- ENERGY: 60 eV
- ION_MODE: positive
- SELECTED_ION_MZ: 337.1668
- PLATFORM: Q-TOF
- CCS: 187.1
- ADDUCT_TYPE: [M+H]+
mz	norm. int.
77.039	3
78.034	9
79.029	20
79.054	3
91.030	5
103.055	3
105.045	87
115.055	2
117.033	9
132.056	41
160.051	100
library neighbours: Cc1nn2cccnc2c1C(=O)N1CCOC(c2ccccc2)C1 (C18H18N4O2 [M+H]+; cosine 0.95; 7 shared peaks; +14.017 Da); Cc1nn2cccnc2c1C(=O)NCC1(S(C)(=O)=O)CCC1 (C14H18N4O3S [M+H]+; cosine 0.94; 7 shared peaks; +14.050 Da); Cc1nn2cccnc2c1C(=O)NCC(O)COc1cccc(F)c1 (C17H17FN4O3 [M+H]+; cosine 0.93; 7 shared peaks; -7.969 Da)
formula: C19H20N4O2
precursor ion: C19H21N4O2+
fragments: 160.051 C8H6N3O+; 132.056 C7H6N3+; 117.033 C8H5O+
diagnostic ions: 77.039 = phenyl
smiles: CCOc1ccc(C2CC2NC(=O)c2c(C)nn3cccnc23)cc1
